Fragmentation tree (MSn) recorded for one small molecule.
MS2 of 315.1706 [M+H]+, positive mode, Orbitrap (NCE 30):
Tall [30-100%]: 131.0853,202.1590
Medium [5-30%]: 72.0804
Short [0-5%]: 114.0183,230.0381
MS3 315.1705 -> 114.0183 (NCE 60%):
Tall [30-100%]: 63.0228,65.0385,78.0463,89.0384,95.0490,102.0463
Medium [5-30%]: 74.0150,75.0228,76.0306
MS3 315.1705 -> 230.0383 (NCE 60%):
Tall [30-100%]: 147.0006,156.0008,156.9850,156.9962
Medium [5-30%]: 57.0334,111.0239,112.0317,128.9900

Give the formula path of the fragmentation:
C18H23N2O3+ -(C14H19N)-> C4H4NO3+
Q: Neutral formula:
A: C18H22N2O3
Q: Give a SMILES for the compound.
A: CCCN(Cc1nc(C(=O)O)co1)C1CCc2ccccc2C1
